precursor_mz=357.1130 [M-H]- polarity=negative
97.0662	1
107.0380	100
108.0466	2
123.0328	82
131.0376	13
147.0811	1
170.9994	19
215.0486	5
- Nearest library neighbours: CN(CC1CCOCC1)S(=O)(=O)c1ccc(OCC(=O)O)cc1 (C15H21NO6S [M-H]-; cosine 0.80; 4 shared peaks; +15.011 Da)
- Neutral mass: 358.1199
- Formulas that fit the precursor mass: C15H22N2O6S (+1.2 ppm), C11H22N2O11 (-5.8 ppm), C21H23FS2 (-6.3 ppm), C11H18N8O4S (+8.7 ppm), C10H20ClFN6O5 (+9.8 ppm); 96 CHNOPSFCl formulas within 10 ppm
- Neutral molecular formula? C15H22N2O6S
- Proposed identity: 4-{[5-(dimethylsulfamoyl)-2-hydroxyphenyl]carbamoyl}-3,3-dimethylbutanoic acid
- Give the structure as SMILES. c1(NC(=O)CC(C)(C)CC(=O)O)cc(S(=O)(=O)N(C)C)ccc1O
- Instrument: Bruker timsTOF Pro 2
- CE: 60 eV
- Collision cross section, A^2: 180.9
